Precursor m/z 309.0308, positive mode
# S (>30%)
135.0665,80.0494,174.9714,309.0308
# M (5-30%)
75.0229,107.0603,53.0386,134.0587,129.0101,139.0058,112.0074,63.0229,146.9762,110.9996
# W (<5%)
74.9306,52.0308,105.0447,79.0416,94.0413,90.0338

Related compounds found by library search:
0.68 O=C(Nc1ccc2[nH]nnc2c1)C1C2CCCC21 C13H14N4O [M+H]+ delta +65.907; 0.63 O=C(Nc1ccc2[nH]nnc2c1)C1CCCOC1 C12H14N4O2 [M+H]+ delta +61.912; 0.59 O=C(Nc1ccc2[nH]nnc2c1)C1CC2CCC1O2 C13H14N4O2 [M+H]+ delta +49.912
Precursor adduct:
[M+H]+
Molecular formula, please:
C13H10Cl2N4O
Annotate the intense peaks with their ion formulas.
174.9714 C7H5Cl2O+; 135.0665 C6H7N4+; 134.0587 C6H6N4+; 129.0101 C6H6ClO+; 112.0074 C6H5Cl+
List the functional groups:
phenol; aniline nitrogen; benzene ring; aryl chloride
Putative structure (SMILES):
Oc1c(Cl)cc(Cl)cc1CNc1ccc2n[nH]nc2c1
Which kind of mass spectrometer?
Orbitrap ID-X, MSn scans merged into one pseudo-MS2
Which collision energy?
NCE 20/40/45/60 merged
